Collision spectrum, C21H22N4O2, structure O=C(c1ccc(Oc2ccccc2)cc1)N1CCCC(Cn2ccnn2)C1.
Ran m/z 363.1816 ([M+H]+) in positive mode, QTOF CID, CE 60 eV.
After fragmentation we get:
-----
141.070[100] (C11H9+)
115.055[49]
197.060[42] (C13H9O2+)
169.065[5] (C12H9O+)
168.058[5]
77.039[3] (C6H5+)
121.029[3] (C7H5O2+)
-----
CCS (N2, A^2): 193.1
